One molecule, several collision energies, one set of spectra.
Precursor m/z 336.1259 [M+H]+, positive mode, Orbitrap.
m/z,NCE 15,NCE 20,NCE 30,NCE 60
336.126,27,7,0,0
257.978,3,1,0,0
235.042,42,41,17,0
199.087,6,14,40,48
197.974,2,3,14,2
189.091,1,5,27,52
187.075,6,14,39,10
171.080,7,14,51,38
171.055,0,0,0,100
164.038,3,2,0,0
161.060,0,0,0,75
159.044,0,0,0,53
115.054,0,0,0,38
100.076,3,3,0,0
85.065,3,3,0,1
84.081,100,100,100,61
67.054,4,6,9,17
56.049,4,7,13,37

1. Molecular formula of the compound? C17H21NO4S
2. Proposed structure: CCOc1ccc2cc(S(=O)(=O)NCC3CCCO3)ccc2c1
